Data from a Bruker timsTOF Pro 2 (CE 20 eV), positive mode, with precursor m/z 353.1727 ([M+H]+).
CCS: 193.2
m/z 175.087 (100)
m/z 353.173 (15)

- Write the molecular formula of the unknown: C18H20N6O2
- Which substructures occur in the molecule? amide, pyridine, furan
- Compound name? 6-[(cyclopropylmethyl)amino]-N-{2-[5-(furan-2-yl)-4H-1,2,4-triazol-3-yl]ethyl}pyridine-3-carboxamide
- Proposed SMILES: O=C(NCCc1nnc(-c2ccco2)[nH]1)c1ccc(NCC2CC2)nc1
